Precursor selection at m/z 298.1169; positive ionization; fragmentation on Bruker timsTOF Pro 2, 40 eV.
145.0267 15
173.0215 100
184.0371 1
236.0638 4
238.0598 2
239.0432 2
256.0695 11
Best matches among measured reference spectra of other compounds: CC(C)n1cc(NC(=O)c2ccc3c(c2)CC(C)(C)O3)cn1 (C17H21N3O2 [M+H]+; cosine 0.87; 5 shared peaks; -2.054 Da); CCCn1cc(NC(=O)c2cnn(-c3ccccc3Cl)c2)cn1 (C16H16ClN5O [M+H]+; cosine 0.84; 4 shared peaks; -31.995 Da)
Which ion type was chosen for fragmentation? [M+H]+
Formulas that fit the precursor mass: C14H14F3N3O (+2.4 ppm), C11H16ClN7O (-2.9 ppm), C12H19F3NO2P (-3.1 ppm), C16H15N3O3 (-5.8 ppm), C9H15N9OS (-8.1 ppm); 33 CHNOPSFCl formulas within 10 ppm
Which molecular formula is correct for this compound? C14H14F3N3O
Assigned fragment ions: 256.0695 C11H9F3N3O+; 173.0215 C8H4F3O+; 145.0267 C7H4F3+
Substance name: N-[1-(propan-2-yl)-1H-pyrazol-4-yl]-3-(trifluoromethyl)benzamide
SMILES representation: CC(C)n1cc(NC(=O)c2cccc(C(F)(F)F)c2)cn1
